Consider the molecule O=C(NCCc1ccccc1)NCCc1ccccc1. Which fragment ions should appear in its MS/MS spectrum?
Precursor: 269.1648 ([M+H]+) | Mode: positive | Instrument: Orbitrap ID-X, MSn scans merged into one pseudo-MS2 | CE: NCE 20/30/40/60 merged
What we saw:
m/z 269.1649 (12) <C17H21N2O+>
m/z 122.0959 (22) <C8H12N+>
m/z 105.0696 (100) <C8H9+>
m/z 103.0541 (27) <C8H7+>
m/z 95.0490 (23)
m/z 79.0541 (24) <C6H7+>
m/z 77.0385 (33) <C6H5+>
m/z 53.0385 (4)
m/z 51.0229 (33)
